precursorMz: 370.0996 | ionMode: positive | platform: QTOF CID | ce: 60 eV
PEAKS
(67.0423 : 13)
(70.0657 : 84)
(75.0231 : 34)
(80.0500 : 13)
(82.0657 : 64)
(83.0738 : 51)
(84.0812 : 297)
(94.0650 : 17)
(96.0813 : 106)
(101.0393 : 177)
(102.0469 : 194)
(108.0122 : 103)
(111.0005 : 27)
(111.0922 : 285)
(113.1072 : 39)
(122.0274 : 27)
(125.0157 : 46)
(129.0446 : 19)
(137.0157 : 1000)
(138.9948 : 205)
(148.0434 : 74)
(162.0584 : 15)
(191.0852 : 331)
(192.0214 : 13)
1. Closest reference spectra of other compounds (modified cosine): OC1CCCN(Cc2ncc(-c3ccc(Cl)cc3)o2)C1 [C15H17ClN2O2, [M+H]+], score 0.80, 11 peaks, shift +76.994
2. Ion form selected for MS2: [M+H]+
3. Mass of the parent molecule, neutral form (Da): 369.0914
4. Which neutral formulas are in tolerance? C13H18ClF6NO2 (-1.9 ppm), C16H20ClN3O3S (+2.5 ppm), C14H22ClFNO5P (+4.1 ppm), C13H24ClN3O3S2 (-6.6 ppm), C14H19F4N3S2 (-9.0 ppm); 127 CHNOPSFCl formulas within 10 ppm
5. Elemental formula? C16H20ClN3O3S
6. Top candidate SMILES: CS(=O)(=O)NC1CCCN(Cc2ncc(-c3ccccc3Cl)o2)C1
